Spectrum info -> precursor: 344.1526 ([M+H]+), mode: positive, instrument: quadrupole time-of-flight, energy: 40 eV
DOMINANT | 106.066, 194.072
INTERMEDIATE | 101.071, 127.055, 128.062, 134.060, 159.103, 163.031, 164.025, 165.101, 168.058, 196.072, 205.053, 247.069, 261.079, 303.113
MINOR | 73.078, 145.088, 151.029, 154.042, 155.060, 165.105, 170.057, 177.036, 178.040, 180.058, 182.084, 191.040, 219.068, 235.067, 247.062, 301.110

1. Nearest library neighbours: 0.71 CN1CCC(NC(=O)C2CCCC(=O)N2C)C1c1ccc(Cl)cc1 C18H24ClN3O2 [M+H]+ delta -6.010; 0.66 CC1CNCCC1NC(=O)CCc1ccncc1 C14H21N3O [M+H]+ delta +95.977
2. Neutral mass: 343.1451
3. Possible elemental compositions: C19H22ClN3O (+0.5 ppm), C9H20ClF2N9O (+1.7 ppm), C13H24ClF2N3O3 (-6.1 ppm), C13H29NO5S2 (-9.9 ppm); 51 CHNOPSFCl formulas within 10 ppm
4. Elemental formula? C19H22ClN3O
5. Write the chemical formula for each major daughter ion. 205.053 C11H10ClN2+, 194.072 C11H13ClN+, 168.058 C9H11ClN+, 134.060 C8H8NO+, 106.066 C7H8N+
6. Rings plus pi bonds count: 10
7. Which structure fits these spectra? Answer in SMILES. CN1CCC(NC(=O)CCc2ccncc2)C1c1ccc(Cl)cc1
8. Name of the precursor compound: N-[2-(4-chlorophenyl)-1-methylpyrrolidin-3-yl]-3-(pyridin-4-yl)propanamide
